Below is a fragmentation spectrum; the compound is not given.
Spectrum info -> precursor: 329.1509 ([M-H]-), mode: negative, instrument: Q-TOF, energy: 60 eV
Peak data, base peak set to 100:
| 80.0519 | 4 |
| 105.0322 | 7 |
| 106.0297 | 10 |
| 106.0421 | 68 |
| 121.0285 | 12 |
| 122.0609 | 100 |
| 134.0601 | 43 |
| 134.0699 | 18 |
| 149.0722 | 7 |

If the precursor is [M-H]-, then M = 329.1509 + 1.0073 = 330.1582 Da.
How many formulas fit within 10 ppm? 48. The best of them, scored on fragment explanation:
C18H22N2O4 +0.7 ppm, 100%
C11H22N8O2S -1.4 ppm, 100%
C15H23FN2O5 -2.8 ppm, 100%
C13H23ClN6O2 +3.3 ppm, 100%
Result: C18H22N2O4 (+0.7 ppm, RDBE 9). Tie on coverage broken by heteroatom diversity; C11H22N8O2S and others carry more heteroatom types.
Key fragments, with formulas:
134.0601 C8H8NO-, loss of C10H13NO3
122.0609 C7H8NO-, loss of C11H13NO3
121.0285 C7H5O2-, loss of C11H16N2O2
106.0421 C7H6O-, loss of C11H15N2O3
106.0297 C6H4NO-, loss of C12H17NO3
Suggested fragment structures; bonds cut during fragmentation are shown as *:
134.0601 *Cc1c(C)cc(C)[nH]c1=O
122.0609 *c1c(C)cc(C)[nH]c1=O
121.0285 *OCc1cccc(O*)c1
106.0421 *c1cccc(OC)c1
Best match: COc1cccc(COCC(=O)NCc2c(C)cc(C)[nH]c2=O)c1 [C18H22N2O4]
